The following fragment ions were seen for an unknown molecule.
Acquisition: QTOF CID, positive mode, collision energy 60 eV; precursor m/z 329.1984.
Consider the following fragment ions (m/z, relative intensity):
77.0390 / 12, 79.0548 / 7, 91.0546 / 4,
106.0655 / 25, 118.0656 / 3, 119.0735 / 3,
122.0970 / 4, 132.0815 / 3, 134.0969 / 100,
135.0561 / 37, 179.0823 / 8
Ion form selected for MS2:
[M+H]+
State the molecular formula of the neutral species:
C18H24N4O2
Proposed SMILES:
Cc1cnc(CCNC(=O)c2n[nH]c3c2CC(C)OC3C)c(C)c1
